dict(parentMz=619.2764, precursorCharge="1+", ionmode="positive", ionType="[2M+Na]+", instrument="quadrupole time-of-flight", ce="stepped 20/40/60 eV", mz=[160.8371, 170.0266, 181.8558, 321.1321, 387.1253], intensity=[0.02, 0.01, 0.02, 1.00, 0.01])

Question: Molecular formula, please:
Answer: C16H18N4O2
Question: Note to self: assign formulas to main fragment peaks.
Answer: 321.1321 C16H18N4NaO2+
Question: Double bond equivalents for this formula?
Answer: 10
